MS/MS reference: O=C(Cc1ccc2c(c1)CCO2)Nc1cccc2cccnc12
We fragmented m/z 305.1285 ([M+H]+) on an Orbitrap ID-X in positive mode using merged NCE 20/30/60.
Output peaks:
#peak_mz, RA
305.129, 47
287.119, 15
145.076, 89
133.065, 100
105.070, 6
